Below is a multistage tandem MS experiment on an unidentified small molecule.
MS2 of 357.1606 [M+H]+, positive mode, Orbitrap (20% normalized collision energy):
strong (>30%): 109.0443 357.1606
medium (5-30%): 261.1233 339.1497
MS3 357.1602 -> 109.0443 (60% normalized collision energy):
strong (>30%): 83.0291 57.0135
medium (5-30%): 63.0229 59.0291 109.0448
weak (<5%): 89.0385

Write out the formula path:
C20H22FN2O3+ -(C13H16N2O3)-> C7H6F+
Question: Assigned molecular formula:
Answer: C20H21FN2O3
Question: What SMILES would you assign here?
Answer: O=C(COc1ccccc1)NCC1CC(=O)N(Cc2ccc(F)cc2)C1
